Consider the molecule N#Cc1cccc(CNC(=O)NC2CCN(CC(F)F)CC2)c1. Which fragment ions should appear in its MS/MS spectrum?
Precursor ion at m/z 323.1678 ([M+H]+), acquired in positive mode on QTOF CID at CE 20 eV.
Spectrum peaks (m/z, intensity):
[
323.168; 100% <C16H21F2N4O+>
242.129; 3% <C14H16N3O+>
191.100; 55% <C8H13F2N2O+>
165.120; 48% <C7H15F2N2+>
148.094; 67% <C7H12F2N+>
]
CCS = 171.1
